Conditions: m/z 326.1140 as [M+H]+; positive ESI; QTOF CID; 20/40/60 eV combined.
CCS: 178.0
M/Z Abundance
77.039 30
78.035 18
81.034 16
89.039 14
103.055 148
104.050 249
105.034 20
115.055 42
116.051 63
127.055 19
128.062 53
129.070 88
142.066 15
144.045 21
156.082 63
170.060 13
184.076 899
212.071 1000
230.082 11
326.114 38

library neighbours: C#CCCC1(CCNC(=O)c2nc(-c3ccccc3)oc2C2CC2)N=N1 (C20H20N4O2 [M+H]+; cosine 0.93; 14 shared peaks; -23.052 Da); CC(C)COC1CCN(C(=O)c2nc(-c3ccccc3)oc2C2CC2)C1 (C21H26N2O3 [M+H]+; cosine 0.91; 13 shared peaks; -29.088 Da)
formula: C17H15N3O4
precursor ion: C17H16N3O4+
smiles: Cc1nonc1COC(=O)c1nc(-c2ccccc2)oc1C1CC1
